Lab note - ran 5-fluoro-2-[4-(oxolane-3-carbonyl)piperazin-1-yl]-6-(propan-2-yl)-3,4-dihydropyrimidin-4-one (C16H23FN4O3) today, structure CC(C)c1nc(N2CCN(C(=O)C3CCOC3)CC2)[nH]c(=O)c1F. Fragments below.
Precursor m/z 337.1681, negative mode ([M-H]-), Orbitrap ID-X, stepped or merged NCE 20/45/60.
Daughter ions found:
Peak	mass/charge	Abundance	Ion
1	41.9982	15	CNO-
2	67.0298	7
3	84.0451	22	C4H6NO-
4	114.0555	41	C5H8NO2-
5	196.0886	33	C9H11FN3O-
6	222.1042	12
7	239.1307	5
8	337.1680	100	C16H22FN4O3-
